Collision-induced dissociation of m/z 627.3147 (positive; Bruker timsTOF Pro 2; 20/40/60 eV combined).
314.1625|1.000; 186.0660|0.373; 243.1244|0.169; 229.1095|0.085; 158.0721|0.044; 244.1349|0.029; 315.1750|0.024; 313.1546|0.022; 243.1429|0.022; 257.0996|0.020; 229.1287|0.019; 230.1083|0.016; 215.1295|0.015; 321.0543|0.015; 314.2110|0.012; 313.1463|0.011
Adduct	[2M+H]+
Formula	C16H19N5O2
Precursor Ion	C32H39N10O4+
Fragments	314.1625 C16H20N5O2+, 243.1244 C13H15N4O+, 229.1095 C12H13N4O+, 186.0660 C10H8N3O+, 158.0721 C9H8N3+
Smiles	CC1C(=O)N(C)CCN1C(=O)c1ccc(-c2ncn(C)n2)cc1
Name	1,3-dimethyl-4-[4-(1-methyl-1H-1,2,4-triazol-3-yl)benzoyl]piperazin-2-one
